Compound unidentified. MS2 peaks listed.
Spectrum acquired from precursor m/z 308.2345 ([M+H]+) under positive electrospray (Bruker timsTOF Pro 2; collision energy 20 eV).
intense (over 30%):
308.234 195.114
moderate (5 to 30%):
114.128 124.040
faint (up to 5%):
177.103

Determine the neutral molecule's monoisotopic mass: 307.2260
What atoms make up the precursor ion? C17H30N3O2+
MolecularFormula: C17H29N3O2
In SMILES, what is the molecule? CCc1ocnc1C(=O)NCC(C)(C)N1CCCC(CC)C1
